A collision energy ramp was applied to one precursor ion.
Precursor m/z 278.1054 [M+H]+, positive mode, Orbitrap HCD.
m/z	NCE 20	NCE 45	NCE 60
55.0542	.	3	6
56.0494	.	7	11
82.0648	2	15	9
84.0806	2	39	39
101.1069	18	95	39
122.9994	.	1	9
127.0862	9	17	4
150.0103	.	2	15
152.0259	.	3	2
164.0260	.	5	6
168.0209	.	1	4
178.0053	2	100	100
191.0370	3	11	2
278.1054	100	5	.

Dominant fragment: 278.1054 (C14H17ClN3O+) at low energy, 178.0053 (C9H5ClNO+) at high energy.
Exercise: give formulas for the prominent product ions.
191.0370 C10H8ClN2+; 178.0053 C9H5ClNO+; 150.0103 C8H5ClN+; 127.0862 C6H11N2O+; 101.1069 C5H13N2+; 84.0806 C5H10N+; 82.0648 C5H8N+; 56.0494 C3H6N+
Elemental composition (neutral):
C14H16ClN3O
Putative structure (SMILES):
O=C(NCC1CCNC1)c1cc2cc(Cl)ccc2[nH]1
